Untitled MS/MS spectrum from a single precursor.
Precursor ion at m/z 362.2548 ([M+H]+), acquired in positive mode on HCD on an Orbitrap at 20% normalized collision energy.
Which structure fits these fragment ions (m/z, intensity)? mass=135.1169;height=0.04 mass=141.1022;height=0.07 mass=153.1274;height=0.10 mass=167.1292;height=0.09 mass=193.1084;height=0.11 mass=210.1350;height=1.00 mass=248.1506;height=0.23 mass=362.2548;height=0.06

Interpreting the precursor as [M+H]+ gives M = 362.2548 - 1.0073, i.e. 361.2475 Da.
Within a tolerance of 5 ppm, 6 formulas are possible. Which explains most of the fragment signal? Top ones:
C19H39NOS2 +0.6 ppm, 87%
C19H31N5O2 -0.7 ppm, 100%
C14H32ClN9 +1.7 ppm, 90%
The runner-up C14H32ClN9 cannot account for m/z 153.1274, which C19H31N5O2 explains as C10H17O+.
Formula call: C19H31N5O2 | -0.7 ppm | RDBE 7
What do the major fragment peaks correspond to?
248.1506 C12H18N5O+, loss of C7H14O
210.1350 C9H16N5O+, loss of C10H16O
193.1084 C9H13N4O+, loss of C10H19NO
167.1292 C8H15N4+, loss of C11H17NO2
153.1274 C10H17O+, loss of C9H15N5O
141.1022 C7H13N2O+, loss of C12H19N3O
135.1169 C10H15+, loss of C9H17N5O2
Annotated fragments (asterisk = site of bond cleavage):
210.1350 *NC(=O)N1CCCC(Cn2ccnn2)C1
193.1084 *C(=O)N1CCCC(Cn2ccnn2)C1
167.1292 *N1CCCC(Cn2ccnn2)C1
153.1274 *C1CCOC2(CCCCC2)C1
Answer: C19H31N5O2, O=C(NC1CCOC2(CCCCC2)C1)N1CCCC(Cn2ccnn2)C1
A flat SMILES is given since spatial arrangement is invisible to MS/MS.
